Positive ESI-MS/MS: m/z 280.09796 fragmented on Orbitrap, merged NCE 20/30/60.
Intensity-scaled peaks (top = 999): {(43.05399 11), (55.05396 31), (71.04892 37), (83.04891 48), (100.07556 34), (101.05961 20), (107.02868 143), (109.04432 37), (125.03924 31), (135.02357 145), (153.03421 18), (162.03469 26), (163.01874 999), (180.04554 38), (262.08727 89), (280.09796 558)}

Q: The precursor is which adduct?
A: [M+H]+
Q: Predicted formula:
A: C14H14FNO4
Q: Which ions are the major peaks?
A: 163.01874 C9H4FO2+; 135.02357 C8H4FO+; 107.02868 C7H4F+
Q: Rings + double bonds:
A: 8
Q: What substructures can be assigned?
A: amide, alcohol, benzene ring, furan, aryl fluoride
Q: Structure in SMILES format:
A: C1CC(CO)(NC(=O)c2cc(F)cc3ccoc23)CO1
